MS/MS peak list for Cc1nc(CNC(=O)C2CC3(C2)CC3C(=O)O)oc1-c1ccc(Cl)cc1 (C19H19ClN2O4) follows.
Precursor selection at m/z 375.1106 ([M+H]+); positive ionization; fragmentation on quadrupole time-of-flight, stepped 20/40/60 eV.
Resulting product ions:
strong (>30%): 137.0157 206.0374 [C11H9ClNO+] 357.1005 [C19H18ClN2O3+]
medium (5-30%): 77.0386 [C6H5+] 79.0542 [C6H7+] 375.1105 [C19H20ClN2O4+]
